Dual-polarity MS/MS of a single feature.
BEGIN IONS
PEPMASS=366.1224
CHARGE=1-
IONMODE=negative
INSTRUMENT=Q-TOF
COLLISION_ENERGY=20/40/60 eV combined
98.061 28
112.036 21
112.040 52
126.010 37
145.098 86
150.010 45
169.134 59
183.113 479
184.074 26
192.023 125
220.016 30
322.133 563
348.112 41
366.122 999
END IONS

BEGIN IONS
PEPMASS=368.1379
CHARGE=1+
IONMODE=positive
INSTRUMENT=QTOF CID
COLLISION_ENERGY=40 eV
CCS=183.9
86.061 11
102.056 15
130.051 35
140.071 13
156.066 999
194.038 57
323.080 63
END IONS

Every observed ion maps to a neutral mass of 367.1297 from 366.1224 as [M-H]-, 367.1306 from 368.1379 as [M+H]+.
Best-fit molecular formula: C17H22ClN3O4
Fragment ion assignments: from the [M+H]+ precursor, 323.080 C15H16ClN2O4+, 194.038 C10H9ClNO+, 156.066 C7H10NO3+, 130.051 C5H8NO3+
Candidate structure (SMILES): C(CN(CC(=O)O)C(=O)C1CC(=O)N(c2ccccc2Cl)C1)N(C)C
